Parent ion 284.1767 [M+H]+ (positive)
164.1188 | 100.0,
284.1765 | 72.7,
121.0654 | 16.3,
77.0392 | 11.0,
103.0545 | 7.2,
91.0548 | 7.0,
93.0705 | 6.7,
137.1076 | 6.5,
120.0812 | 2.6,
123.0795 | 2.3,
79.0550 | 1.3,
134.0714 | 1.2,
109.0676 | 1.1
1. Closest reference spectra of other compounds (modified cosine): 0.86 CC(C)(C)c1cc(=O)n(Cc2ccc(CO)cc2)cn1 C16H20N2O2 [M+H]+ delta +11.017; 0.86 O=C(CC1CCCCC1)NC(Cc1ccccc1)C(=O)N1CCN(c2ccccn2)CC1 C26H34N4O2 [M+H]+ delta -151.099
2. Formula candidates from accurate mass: C14H22FN3O2 (-0.6 ppm), C17H21N3O (+3.4 ppm), C12H21F4N3 (+8.0 ppm); 14 CHNOPSFCl formulas within 10 ppm
3. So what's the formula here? C17H21N3O
4. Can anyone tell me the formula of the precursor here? C17H22N3O+
5. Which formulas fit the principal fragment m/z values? 164.1188 C9H14N3+, 121.0654 C8H9O+, 77.0392 C6H5+
6. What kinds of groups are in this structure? phenol; benzene ring; pyrimidine
7. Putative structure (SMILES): CC(Nc1ncnc2c1CCCCC2)c1cccc(O)c1
8. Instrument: Bruker timsTOF Pro 2
9. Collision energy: 20/40/60 eV combined
10. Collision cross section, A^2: 174.1
